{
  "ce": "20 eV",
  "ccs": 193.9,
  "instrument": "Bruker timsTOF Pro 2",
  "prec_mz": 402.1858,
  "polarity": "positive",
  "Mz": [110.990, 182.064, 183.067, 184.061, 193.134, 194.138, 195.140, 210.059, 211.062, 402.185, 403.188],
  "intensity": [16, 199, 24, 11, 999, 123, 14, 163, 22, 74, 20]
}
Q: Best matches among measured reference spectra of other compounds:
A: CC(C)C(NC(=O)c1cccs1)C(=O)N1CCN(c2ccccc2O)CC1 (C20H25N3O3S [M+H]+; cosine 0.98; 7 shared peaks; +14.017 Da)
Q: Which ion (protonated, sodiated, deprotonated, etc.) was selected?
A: [M+H]+
Q: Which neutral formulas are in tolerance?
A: C19H32NO4PS (-1.1 ppm), C17H26F2N5O2P (-1.7 ppm), C21H27N3O3S (+3.0 ppm), C23H25F2NO3 (-4.3 ppm), C17H23N9OS (+9.7 ppm); 96 CHNOPSFCl formulas within 10 ppm
Q: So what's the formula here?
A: C21H27N3O3S
Q: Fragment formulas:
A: 210.059 C10H12NO2S+; 193.134 C11H17N2O+; 182.064 C9H12NOS+
Q: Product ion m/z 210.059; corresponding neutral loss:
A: C11H16N2O
Q: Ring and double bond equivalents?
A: 10
Q: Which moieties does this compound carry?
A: amide; methoxy; aniline nitrogen; benzene ring; piperazine; thiophene
Q: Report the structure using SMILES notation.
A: COc1cccc(N2CCN(C(=O)C(NC(=O)c3cccs3)C(C)C)CC2)c1
Q: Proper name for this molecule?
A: N-{1-[4-(3-methoxyphenyl)piperazin-1-yl]-3-methyl-1-oxobutan-2-yl}thiophene-2-carboxamide
